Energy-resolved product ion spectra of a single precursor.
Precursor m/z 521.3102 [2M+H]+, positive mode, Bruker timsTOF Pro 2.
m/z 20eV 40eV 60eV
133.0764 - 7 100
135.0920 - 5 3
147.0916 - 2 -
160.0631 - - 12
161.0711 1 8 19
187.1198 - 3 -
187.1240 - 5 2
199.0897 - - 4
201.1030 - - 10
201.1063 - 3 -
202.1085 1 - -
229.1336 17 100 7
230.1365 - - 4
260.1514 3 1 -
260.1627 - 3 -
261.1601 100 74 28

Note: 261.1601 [C15H21N2O2+] is the top peak at low CE, replaced by 133.0764 [C8H9N2+] once the energy is high.
{"formula": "C15H20N2O2", "smiles": "COC1(CC(=O)Nc2ccc3c(c2)CCN3)CCC1", "name": "N-(2,3-dihydro-1H-indol-5-yl)-2-(1-methoxycyclobutyl)acetamide"}
